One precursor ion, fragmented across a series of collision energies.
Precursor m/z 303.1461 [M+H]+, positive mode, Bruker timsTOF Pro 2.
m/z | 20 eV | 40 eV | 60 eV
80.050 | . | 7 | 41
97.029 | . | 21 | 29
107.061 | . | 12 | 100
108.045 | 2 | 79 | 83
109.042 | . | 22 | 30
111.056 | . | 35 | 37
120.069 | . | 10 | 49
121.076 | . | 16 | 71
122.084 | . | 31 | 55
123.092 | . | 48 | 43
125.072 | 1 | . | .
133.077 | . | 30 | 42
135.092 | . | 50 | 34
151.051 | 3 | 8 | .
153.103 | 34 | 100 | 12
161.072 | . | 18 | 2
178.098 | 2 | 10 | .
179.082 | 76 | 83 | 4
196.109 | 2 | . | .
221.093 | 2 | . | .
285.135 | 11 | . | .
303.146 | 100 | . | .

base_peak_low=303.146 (C15H19N4O3+); base_peak_high=107.061 (C6H7N2+)
Major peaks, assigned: 285.135 C15H17N4O2+; 179.082 C9H11N2O2+; 178.098 C9H12N3O+; 161.072 C9H9N2O+; 153.103 C8H13N2O+; 135.092 C8H11N2+; 133.077 C8H9N2+; 123.092 C7H11N2+. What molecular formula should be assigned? C15H18N4O3. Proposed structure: Cn1ccnc1C1OCCC1C(=O)NCc1ncccc1O.
